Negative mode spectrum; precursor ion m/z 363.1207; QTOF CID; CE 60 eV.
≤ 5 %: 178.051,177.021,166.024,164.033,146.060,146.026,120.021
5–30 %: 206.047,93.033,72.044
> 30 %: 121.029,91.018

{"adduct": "[M-H]-", "formula": "C17H20N2O7", "smiles": "CC(=O)N(CC(=O)O)CC1CN(C(=O)c2ccc3c(c2)OCO3)CCO1"}
